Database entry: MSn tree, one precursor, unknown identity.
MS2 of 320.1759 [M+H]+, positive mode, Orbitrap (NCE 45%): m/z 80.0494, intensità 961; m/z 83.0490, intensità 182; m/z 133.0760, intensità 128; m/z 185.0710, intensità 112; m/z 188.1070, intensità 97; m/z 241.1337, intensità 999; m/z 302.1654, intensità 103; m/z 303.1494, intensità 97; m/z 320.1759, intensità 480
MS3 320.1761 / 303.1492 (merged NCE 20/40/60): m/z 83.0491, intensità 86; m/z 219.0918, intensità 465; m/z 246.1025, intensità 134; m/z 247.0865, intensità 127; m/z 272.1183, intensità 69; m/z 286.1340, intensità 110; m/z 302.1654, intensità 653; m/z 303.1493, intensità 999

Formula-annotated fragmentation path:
C20H22N3O+, minus H3N gives C20H19N2O+
{"formula": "C20H21N3O", "smiles": "CC1(C)CC(=O)C2=C(C1)Nc1ccccc1NC2c1ccccn1"}
